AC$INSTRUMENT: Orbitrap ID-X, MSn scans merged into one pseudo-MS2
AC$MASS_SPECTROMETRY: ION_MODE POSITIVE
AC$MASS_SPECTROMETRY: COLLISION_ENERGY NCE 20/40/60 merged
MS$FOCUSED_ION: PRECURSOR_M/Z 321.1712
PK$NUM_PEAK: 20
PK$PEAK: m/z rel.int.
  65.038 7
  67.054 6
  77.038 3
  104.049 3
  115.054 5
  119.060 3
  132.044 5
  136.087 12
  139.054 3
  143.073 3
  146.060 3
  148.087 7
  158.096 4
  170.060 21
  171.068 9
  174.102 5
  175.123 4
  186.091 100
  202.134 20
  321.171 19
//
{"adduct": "[M+H]+", "neutral_mass": "320.1637", "formula": "C19H20N4O", "groups": "benzene ring; piperidine; pyrimidine", "smiles": "c1ccc2oc(C3CCCN(c4ncnc5c4CCC5)C3)nc2c1"}
